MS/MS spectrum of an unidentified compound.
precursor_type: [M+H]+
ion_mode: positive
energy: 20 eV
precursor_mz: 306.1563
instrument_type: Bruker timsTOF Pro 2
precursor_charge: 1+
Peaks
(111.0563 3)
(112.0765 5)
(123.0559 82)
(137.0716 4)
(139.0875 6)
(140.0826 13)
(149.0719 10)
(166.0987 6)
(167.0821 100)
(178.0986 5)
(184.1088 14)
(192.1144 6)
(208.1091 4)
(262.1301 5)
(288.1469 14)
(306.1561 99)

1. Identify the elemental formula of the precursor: C14H20N5O3+
2. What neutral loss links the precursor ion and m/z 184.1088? C6H6N2O
3. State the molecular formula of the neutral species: C14H19N5O3
4. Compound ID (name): 3-ethyl-N-[(3S,4S)-4-[(1-methyl-1H-pyrazol-4-yl)oxy]oxolan-3-yl]-1H-pyrazole-5-carboxamide
5. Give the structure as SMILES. c1nn(C)cc1OC1COCC1NC(=O)c1cc(CC)n[nH]1
